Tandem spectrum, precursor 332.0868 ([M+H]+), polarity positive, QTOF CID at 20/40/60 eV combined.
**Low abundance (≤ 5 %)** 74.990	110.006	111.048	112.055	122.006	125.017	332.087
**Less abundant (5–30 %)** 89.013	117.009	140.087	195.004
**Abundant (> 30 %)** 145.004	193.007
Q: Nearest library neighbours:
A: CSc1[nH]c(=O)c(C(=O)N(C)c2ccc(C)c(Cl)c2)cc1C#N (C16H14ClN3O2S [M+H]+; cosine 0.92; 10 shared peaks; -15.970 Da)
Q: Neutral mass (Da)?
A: 331.0791
Q: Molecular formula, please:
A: C16H14FN3O2S
Q: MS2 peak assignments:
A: 193.007 C8H5N2O2S+; 145.004 C7HN2O2+; 140.087 C8H11FN+; 125.017 C5H5N2S+; 117.009 C6HN2O+; 112.055 C6H7FN+; 110.006 C5H4NS+; 89.013 C5HN2+
Q: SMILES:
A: CCN(C(=O)c1cc(C#N)c(SC)[nH]c1=O)c1ccc(F)cc1
